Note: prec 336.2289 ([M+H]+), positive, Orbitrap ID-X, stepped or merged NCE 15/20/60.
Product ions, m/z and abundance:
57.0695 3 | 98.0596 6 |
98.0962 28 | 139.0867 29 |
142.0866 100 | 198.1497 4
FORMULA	C18H29N3O3
SMILES	Cc1nc(C)c(C)c(OCC2CCN(C(=O)OC(C)(C)C)CC2)n1
